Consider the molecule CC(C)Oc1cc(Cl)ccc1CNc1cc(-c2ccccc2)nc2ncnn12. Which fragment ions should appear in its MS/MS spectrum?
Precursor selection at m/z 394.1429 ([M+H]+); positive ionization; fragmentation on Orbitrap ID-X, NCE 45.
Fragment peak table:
141.010 100
183.058 6
